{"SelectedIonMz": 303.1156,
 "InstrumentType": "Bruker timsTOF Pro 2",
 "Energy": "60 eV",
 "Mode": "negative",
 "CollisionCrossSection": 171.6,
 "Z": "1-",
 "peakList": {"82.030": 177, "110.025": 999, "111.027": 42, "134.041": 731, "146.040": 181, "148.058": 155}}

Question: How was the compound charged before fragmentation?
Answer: [M-H]-
Question: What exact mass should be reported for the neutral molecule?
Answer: 304.1223
Question: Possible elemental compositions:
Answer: C16H17FN2O3 (+1.8 ppm), C13H21ClF4O (+3.8 ppm), C10H19F3N2O5 (-5.7 ppm); 44 CHNOPSFCl formulas within 10 ppm
Question: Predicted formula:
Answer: C16H17FN2O3
Question: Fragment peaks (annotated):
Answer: 146.040 C9H5FN-; 134.041 C8H5FN-; 110.025 C5H4NO2-
Question: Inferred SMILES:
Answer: COC(=O)C1CC1C(=O)NCCc1c[nH]c2ccc(F)cc12
